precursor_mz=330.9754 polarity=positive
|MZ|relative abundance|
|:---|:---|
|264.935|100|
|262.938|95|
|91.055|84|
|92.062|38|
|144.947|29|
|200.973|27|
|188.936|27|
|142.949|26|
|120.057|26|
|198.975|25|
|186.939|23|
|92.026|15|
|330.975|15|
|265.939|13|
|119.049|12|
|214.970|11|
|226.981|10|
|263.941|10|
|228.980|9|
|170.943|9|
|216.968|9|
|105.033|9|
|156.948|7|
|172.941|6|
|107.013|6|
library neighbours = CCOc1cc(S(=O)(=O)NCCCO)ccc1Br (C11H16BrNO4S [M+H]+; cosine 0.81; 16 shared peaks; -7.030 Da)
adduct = [M+H]+
neutral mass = 329.9674
formula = C11H11BrN2O3S
smiles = CCOc1cc(S(=O)(=O)n2ccnc2)ccc1Br
instrument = Bruker timsTOF Pro 2
collision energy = 20/40/60 eV combined
ccs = 165.7
